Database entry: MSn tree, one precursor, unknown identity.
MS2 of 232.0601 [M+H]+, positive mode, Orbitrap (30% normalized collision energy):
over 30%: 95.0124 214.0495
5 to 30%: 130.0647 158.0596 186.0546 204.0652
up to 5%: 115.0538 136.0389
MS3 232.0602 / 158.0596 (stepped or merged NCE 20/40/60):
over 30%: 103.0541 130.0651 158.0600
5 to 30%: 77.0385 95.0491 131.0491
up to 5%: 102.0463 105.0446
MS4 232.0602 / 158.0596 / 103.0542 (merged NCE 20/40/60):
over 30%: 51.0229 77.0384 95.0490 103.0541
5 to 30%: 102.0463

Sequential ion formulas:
C12H10NO4+, minus C2H2O3 gives C10H8NO+, minus C2HNO gives C8H7+
- Top-ranked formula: C12H9NO4
- SMILES: O=C(O)c1cccc(NC(=O)c2ccco2)c1
- Name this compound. 3-(furan-2-amido)benzoic acid
